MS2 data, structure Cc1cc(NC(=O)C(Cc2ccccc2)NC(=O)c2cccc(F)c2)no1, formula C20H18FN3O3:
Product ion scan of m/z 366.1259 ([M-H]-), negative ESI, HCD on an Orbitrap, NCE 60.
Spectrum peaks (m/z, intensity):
    (41.014,5)
    (41.998,15) <CNO->
    (82.016,7) <C3H2N2O->
    (82.029,11) <C4H4NO->
    (95.029,4) <C6H4F->
    (96.019,100)
    (96.032,14) <C4H4N2O->
    (97.040,28) <C4H5N2O->
    (110.035,2)
    (113.026,4)
    (116.050,2) <C8H6N->
    (133.032,5) <C8H4FN->
    (149.027,6)
    (176.038,48)
